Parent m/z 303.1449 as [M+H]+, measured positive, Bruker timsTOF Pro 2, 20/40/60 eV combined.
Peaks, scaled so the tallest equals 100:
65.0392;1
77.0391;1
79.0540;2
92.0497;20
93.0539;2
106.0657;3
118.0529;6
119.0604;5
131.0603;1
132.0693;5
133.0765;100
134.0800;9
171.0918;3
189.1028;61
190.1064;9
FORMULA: C15H18N4O3
GROUPS: lactam; methoxy; aniline nitrogen; benzene ring
NAME: 5-{[3-(methoxymethyl)-1,2,4-oxadiazol-5-yl]methyl}-3-methyl-2,3,4,5-tetrahydro-1H-1,5-benzodiazepin-2-one
SMILES: COCc1noc(CN2CC(C)C(=O)Nc3ccccc32)n1
